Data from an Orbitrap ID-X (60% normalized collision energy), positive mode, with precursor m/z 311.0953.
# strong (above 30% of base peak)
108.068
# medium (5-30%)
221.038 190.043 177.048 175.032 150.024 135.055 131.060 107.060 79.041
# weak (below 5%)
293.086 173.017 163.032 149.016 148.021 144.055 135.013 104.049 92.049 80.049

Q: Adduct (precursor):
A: [M+H]+
Q: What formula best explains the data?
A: C16H14N4OS
Q: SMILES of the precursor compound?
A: c1(C(=O)NCc2ccncc2)csc(Nc2ccccc2)n1
